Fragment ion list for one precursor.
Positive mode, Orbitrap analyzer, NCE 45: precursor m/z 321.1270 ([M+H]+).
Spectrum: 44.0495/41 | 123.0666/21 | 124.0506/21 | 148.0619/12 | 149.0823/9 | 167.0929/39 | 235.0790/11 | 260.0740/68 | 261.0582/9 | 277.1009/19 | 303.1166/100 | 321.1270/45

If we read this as [M+H]+, the neutral should be 321.1270 - 1.0073 = 320.1197 Da.
30 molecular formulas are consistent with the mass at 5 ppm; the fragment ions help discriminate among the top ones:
C14H14F2N6O 0.0 ppm, 100%
C10H19F3N2O6 +0.6 ppm, 71%
C16H20N2O3S +0.8 ppm, 71%
C9H20N8OS2 -1.3 ppm, 77%
Of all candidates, C14H14F2N6O explains the product ions best (0.0 ppm, RDBE 10).
Sub-formulas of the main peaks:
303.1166 C14H13F2N6+, loss of water (H2O)
277.1009 C12H11F2N6+, loss of C2H4O
260.0740 C12H8F2N5+, loss of C2H7NO
148.0619 C6H6N5+, loss of C8H9F2NO
44.0495 C2H6N+, loss of C12H9F2N5O
Fragment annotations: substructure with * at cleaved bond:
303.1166 *CCNc1nc(Nc2ccc(F)c(F)c2)nc2c1cnn2C
277.1009 *Nc1nc(Nc2ccc(F)c(F)c2)nc2c1cnn2C
260.0740 *c1nc(Nc2ccc(F)c(F)c2)nc2c1cnn2C
So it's Cn1ncc2c(NCCO)nc(Nc3ccc(F)c(F)c3)nc21, which fits C14H14F2N6O.
